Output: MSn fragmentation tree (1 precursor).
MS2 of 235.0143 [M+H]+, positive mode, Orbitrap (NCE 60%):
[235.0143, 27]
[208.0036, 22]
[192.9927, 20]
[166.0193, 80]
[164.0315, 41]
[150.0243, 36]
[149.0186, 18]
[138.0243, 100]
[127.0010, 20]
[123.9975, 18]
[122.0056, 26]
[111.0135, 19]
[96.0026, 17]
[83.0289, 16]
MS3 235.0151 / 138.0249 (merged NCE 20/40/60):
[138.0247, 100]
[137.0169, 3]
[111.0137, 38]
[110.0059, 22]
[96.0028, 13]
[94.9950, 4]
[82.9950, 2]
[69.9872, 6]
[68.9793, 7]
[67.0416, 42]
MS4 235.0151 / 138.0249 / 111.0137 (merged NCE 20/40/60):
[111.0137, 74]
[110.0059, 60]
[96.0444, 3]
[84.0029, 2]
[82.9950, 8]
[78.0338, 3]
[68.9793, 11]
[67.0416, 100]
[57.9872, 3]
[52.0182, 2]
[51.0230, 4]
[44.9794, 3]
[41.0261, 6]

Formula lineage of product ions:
C8H6F3N2OS+, minus C2F3O gives C6H6N2S+, minus CHN gives C5H5NS+
- Which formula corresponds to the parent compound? C8H5F3N2OS
- Putative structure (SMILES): c1cc(OC(F)(F)F)cc2sc(N)nc12
- Compound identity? riluzole
